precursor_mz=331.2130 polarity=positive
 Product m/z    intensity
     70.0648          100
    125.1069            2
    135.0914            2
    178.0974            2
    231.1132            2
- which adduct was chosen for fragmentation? [M+H]+
- Formulas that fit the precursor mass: C18H26N4O2 (+0.4 ppm), C13H27ClN8 (+3.0 ppm), C13H26F4N4O (+4.4 ppm), C16H31N2O3P (-4.6 ppm); 12 CHNOPSFCl formulas within 5 ppm
- Which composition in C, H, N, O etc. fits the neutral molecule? C18H26N4O2
- What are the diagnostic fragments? 70.0648 = pyrrolinium (proline/pyrrolidine immonium)
- List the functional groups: urea; pyrrolidine; pyrazole
- Tentative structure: N1(C(=O)NC2C3CCOC3C23CCC3)CCCC1c1cnn(C)c1
- Which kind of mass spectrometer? Orbitrap ID-X
- Which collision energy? 30% (normalized)
